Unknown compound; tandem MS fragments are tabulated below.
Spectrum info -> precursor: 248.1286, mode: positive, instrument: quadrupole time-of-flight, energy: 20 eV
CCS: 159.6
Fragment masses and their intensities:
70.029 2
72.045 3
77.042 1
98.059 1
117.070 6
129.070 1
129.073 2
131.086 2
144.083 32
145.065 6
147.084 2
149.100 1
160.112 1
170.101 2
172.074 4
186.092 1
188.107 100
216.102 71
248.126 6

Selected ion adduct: [M+H-CH3OH]+. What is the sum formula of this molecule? C15H21NO4. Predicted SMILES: COC(OC)C(=O)N1CCOC(C)(c2ccccc2)C1.
